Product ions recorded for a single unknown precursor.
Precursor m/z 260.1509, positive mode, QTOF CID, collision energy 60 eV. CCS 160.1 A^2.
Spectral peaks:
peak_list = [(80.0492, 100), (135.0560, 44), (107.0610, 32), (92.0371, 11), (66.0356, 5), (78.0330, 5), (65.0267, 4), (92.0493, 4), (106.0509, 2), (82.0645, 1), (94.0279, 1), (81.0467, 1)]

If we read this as [M+H]+, the neutral should be 260.1509 - 1.0073 = 259.1436 Da.
Considering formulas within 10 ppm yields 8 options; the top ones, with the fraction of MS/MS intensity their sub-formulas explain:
C13H17N5O +1.2 ppm, 100%
C10H18FN5O2 -3.2 ppm, 100%
C11H22N3O2P -5.2 ppm, 79%
Coverage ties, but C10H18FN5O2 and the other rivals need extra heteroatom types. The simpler C13H17N5O is right (+1.2 ppm; RDBE 8).
Here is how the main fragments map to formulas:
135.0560 C7H7N2O+, loss of C6H11N3
107.0610 C6H7N2+, loss of C7H11N3O
92.0371 C5H4N2+, loss of C8H14N3O
80.0492 C5H6N+, loss of C8H12N4O
78.0330 C5H4N+, loss of C8H14N4O
66.0356 C4H4N+, loss of C9H14N4O
65.0267 C4H3N+, loss of C9H15N4O
Possible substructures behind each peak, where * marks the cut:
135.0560 *C(=O)c1ccc(NC)nc1
107.0610 *c1ccc(NC)nc1
92.0371 *Nc1ccc(*)cn1
80.0492 *c1ccc(*)nc1
Record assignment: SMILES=c1ccnn1CC(C)NC(=O)c1ccc(NC)nc1; formula=C13H17N5O
